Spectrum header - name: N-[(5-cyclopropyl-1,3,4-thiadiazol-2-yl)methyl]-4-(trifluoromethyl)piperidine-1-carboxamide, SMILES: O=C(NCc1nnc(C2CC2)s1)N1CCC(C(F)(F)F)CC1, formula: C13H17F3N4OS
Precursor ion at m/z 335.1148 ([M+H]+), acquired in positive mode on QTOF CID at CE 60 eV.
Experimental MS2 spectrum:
    85.012/100%
    139.033/79%
    97.046/74%
    118.048/32% <C5H6F2N+>
    154.085/32% <C6H11F3N+>
    99.015/29%
    117.052/26% <C6H7F2+>
    77.021/19% <C3H3F2+>
CCS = 176.8
